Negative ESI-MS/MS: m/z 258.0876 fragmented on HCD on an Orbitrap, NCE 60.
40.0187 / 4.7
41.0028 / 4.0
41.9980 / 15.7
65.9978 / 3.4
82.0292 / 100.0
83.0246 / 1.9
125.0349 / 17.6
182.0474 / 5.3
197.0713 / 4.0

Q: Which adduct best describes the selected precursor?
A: [M-H]-
Q: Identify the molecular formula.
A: C13H13N3O3
Q: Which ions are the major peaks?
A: 197.0713 C12H9N2O-; 182.0474 C11H6N2O-; 125.0349 C5H5N2O2-; 41.9980 CNO-; 41.0028 C2HO-
Q: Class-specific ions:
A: 41.9980 = cyanate
Q: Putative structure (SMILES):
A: CC(=O)c1c(N)n(Cc2ccccc2)c(=O)[nH]c1=O
